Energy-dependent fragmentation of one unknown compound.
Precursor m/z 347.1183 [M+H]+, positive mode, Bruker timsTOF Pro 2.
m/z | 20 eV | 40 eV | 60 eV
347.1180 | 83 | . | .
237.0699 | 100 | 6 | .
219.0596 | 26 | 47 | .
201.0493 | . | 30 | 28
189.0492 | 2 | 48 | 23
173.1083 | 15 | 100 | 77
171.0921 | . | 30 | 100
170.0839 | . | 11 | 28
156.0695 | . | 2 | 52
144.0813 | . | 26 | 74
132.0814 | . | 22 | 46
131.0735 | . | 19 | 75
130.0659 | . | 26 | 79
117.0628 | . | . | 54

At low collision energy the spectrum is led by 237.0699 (C11H13N2O2S+); at high energy, 171.0921 (C11H11N2+) takes over.
1. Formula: C16H18N4O3S
2. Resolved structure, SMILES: CCc1nc(CS(=O)(=O)c2nccn2-c2ccc(C)cc2C)no1
